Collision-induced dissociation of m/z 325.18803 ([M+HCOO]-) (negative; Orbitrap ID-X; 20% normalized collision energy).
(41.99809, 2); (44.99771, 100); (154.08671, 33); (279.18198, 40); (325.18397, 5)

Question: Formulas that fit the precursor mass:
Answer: C14H24N4O2 (-0.4 ppm), C9H25ClN8 (+2.7 ppm), C13H28O6 (+4.4 ppm), C11H25FN4O3 (-4.4 ppm)
Question: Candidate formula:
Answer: C14H24N4O2
Question: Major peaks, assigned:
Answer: 279.18198 C14H23N4O2-, 154.08671 C8H12NO2-
Question: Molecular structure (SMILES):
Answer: n1c(CC)c(NC(=O)NCC2(O)CCCCC2)cn1C
Question: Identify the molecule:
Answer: 3-(3-ethyl-1-methyl-1H-pyrazol-4-yl)-1-[(1-hydroxycyclohexyl)methyl]urea
